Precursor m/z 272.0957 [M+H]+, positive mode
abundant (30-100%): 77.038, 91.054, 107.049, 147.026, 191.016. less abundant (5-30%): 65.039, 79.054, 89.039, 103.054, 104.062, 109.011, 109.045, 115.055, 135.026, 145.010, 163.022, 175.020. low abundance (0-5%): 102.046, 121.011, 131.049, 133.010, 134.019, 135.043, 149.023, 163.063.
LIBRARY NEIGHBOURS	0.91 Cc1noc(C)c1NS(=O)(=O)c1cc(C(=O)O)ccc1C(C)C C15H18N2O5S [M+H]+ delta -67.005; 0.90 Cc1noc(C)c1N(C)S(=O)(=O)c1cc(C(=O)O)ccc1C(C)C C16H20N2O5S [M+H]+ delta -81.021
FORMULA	C12H17NO4S
FRAGMENTS	191.016 C10H7O2S+; 103.054 C8H7+; 91.054 C7H7+; 79.054 C6H7+; 77.038 C6H5+
DIAGNOSTIC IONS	91.054 = benzyl/tropylium; 77.038 = phenyl
GROUPS	carboxylic acid, sulfonamide, benzene ring
SMILES	CC(C)c1ccc(C(=O)O)cc1S(=O)(=O)N(C)C
INSTRUMENT	Bruker timsTOF Pro 2
COLLISION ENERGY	60 eV
CCS	159.4
